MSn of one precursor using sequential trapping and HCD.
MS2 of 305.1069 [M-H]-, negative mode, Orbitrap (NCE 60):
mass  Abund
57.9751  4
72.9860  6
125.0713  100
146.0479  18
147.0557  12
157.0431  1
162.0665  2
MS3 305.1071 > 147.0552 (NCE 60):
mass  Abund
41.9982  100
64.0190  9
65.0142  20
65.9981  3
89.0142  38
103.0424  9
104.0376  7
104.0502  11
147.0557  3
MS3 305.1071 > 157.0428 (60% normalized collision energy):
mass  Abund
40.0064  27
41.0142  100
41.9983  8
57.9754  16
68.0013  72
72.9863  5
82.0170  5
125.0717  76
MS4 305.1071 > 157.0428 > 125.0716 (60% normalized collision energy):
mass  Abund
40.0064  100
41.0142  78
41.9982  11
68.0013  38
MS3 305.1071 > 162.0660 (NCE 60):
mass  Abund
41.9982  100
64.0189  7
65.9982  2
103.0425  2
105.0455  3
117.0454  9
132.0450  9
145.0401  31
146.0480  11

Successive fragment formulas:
C14H17N4O2S- -(C6H10N2OS)-> C8H7N2O-
Formula: C14H18N4O2S
Smiles: c1(C#N)c(C)cc(C)n(NC(=S)NC(=O)CC(C)C)c1=O
Name: N-(3-cyano-4,6-dimethyl-2-oxo-1(2H)-pyridinyl)-N'-(3-methylbutanoyl)thiourea
